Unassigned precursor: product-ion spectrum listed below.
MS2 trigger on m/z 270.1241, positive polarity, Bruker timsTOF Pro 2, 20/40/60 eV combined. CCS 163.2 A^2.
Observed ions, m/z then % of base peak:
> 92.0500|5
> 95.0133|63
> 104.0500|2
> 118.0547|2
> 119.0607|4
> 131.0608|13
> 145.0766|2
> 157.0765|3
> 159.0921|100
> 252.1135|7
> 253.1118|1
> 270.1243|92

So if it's [M+H]+, the molecule itself is 270.1241 - 1.0073 = 269.1168 Da.
Q: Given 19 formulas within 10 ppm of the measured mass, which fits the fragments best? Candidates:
C7H17ClFN7O +0.4 ppm, 89%
C15H15N3O2 +1.5 ppm, 98%
C12H16FN3O3 -2.8 ppm, 93%
In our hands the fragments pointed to C15H15N3O2: +1.5 ppm, RDBE 10.
Going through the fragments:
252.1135 C15H14N3O+, loss of water (H2O)
159.0921 C10H11N2+, loss of C5H5NO2
131.0608 C8H7N2+, loss of C7H9NO2
119.0607 C7H7N2+, loss of C8H9NO2
95.0133 C5H3O2+, loss of C10H13N3
92.0500 C6H6N+, loss of C9H10N2O2
Best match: C(CCc1nc2ccccc2[nH]1)NC(=O)c1ccoc1 [C15H15N3O2]
